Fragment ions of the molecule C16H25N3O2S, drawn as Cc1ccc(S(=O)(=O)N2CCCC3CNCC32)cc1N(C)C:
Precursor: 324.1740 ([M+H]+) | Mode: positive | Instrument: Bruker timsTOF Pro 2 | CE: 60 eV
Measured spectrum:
intense [> 30 %]: 77.0384 [C6H5+]	80.0499 [C5H6N+]	82.0653 [C5H8N+]	84.0808 [C5H10N+]	91.0547 [C7H7+]	94.0657 [C6H8N+]	96.0811 [C6H10N+]	118.0659 [C8H8N+]	119.0732 [C8H9N+]	134.0966 [C9H12N+]
moderate [5–30 %]: 68.0493 [C4H6N+]	79.0542 [C6H7+]	93.0701 [C7H9+]	95.0736 [C6H9N+]	108.0812 [C7H10N+]	132.0816 [C9H10N+]
Ion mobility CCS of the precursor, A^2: 179.8
